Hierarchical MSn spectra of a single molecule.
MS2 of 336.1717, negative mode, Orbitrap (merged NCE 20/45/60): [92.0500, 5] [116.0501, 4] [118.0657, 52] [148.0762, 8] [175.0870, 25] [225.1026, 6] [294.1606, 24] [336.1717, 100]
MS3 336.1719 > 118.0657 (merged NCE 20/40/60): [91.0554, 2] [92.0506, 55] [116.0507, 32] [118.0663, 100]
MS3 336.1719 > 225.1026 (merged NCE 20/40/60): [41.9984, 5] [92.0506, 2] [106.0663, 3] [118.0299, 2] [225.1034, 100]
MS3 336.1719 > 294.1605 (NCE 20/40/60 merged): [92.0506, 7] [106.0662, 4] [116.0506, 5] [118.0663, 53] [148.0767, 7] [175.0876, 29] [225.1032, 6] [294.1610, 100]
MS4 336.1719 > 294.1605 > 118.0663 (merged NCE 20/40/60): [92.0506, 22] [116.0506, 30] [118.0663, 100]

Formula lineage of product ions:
C20H22N3O2- -(C12H14N2O2)-> C8H8N-
C20H22N3O2- -(C6H9NO)-> C14H13N2O-
C20H22N3O2- -(C2H2O)-> C18H20N3O- -(C10H12N2O)-> C8H8N-
ADDUCT: [M-H]-
FORMULA: C20H23N3O2
SMILES: CC(=O)Nc1cc(C(=O)N2CCN(c3ccccc3)CC2)ccc1C
